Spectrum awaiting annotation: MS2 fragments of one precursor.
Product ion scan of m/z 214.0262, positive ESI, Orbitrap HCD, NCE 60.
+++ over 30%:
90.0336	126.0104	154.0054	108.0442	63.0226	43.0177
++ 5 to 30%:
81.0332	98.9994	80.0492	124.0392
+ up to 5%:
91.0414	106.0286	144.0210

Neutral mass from [M+H]+: 214.0262 - 1.0073 = 213.0189 Da.
Taking C9H8ClNO3 from the 6 candidates at 5 ppm (-1.6 ppm error, RDBE 6).
Assigned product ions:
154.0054 C7H5ClNO+, loss of C2H4O2
126.0104 C6H5ClN+, loss of C3H4O3
108.0442 C6H6NO+, loss of C3H3ClO2
91.0414 C6H5N+, loss of C3H4ClO3
90.0336 C6H4N+, loss of C3H5ClO3
43.0177 C2H3O+, loss of C7H6ClNO2
Annotated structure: 2-(acetylamino)-3-chlorobenzoic acid (C9H8ClNO3), CC(=O)Nc1c(Cl)cccc1C(=O)O
